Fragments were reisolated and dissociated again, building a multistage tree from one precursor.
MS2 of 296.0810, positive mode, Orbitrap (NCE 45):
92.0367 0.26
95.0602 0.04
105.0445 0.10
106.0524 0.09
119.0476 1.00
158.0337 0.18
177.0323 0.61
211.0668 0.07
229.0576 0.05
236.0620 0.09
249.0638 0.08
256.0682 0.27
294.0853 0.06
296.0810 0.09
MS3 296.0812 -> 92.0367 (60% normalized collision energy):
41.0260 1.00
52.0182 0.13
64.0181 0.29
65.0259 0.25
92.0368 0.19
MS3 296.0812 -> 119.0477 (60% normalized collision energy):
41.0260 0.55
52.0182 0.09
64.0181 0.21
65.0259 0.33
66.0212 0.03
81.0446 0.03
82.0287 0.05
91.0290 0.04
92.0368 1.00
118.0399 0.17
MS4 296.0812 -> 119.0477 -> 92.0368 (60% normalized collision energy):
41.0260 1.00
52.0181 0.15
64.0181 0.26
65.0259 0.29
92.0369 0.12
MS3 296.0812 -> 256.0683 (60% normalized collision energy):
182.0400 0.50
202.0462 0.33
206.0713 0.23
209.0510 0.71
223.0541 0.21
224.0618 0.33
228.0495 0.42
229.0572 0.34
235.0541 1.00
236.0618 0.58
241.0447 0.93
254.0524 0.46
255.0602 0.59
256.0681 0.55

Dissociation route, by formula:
C14H10F4N3+ -(C9H6F4N)-> C5H4N2+
C14H10F4N3+ -(C8H5F4)-> C6H5N3+ -(CHN)-> C5H4N2+
C14H10F4N3+ -(F2H2)-> C14H8F2N3+
1. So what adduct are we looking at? [M+H]+
2. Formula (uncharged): C14H9F4N3
3. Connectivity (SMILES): N#Cc1ccc(NCc2cc(F)cc(C(F)(F)F)c2)cn1
